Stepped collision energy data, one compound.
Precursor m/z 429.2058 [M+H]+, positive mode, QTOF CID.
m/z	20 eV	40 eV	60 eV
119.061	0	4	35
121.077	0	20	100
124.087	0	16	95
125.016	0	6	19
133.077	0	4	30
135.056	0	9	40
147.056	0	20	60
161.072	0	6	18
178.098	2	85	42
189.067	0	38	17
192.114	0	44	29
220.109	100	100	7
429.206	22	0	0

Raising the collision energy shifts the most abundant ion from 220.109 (C11H14N3O2+) to 121.077 (C7H9N2+).
MolecularFormula:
C23H29ClN4O2
Name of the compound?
N-{[1-(3-chlorophenyl)cyclopentyl]methyl}-1-methyl-2-(1-methyl-1H-pyrazol-4-yl)-6-oxopiperidine-3-carboxamide
Compound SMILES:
CN1C(=O)CCC(C(=O)NCC2(c3cccc(Cl)c3)CCCC2)C1c1cnn(C)c1
